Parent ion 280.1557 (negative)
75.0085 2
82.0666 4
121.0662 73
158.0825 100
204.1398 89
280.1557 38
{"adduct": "[M-H]-", "neutral_mass": "281.1627", "candidate_formulas": "C15H23NO4 (+1.0 ppm), C9H24N5O3P (+4.6 ppm), C8H20FN7O3 (+6.4 ppm), C13H22F3NO2 (+9.6 ppm); 12 CHNOPSFCl formulas within 10 ppm", "formula": "C15H23NO4", "smiles": "COCC1(C(=O)O)CCCN1C(=O)C=C1CCCCC1", "name": "1-(2-cyclohexylideneacetyl)-2-(methoxymethyl)pyrrolidine-2-carboxylic acid", "instrument": "Bruker timsTOF Pro 2", "collision_energy": "20 eV", "ccs": "169.2"}
